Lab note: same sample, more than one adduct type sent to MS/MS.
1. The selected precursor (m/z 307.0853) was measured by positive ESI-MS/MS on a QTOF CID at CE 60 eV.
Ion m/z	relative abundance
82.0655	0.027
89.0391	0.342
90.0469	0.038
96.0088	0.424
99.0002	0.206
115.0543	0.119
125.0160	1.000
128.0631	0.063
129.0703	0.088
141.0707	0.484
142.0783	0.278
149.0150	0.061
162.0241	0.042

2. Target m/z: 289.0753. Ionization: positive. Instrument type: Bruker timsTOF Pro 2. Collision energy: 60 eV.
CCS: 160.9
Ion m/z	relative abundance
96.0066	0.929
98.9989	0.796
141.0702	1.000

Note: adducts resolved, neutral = 306.0780 from 307.0853 as [M+H]+; 306.0786 from 289.0753 as [M+H-H2O]+.
formula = C15H15ClN2O3
fragments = from the [M+H]+ precursor, 142.0783 C11H10+; 141.0707 C11H9+; 125.0160 C7H6Cl+; 96.0088 C4H2NO2+; 89.0391 C7H5+
smiles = O=C(c1ccon1)N1CCC(O)(Cc2cccc(Cl)c2)C1
name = 3-[(3-chlorophenyl)methyl]-1-(1,2-oxazole-3-carbonyl)pyrrolidin-3-ol
